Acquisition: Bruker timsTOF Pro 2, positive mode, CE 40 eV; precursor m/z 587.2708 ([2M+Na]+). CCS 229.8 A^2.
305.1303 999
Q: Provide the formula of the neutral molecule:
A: C14H22N2O2S
Q: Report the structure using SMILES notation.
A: CC(C)C(C)NS(=O)(=O)N1CCc2ccccc2C1
